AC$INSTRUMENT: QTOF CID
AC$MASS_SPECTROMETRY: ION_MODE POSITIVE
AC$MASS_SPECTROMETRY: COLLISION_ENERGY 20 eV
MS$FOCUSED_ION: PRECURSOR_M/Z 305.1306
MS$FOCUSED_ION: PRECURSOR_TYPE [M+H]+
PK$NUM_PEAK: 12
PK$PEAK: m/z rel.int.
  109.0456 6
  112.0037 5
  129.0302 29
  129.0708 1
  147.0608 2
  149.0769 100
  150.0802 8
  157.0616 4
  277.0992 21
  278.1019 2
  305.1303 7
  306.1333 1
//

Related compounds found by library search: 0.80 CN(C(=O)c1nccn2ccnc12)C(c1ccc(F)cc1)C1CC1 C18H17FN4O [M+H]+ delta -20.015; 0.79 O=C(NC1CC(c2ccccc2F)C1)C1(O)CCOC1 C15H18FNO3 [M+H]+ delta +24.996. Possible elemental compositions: C14H22FO4P (-2.1 ppm), C15H22ClFO3 (-2.7 ppm), C16H17FN2O3 (+3.3 ppm), C7H22FN6O2PS (-4.4 ppm), C14H25O3PS (-9.5 ppm); 45 CHNOPSFCl formulas within 10 ppm. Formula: C16H17FN2O3. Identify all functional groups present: amide, benzene ring, aryl fluoride. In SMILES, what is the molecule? CCOc1nc(C(=O)NC2CC(c3cccc(F)c3)C2)co1. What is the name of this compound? 2-ethoxy-N-[(1r,3r)-3-(3-fluorophenyl)cyclobutyl]-1,3-oxazole-4-carboxamide.
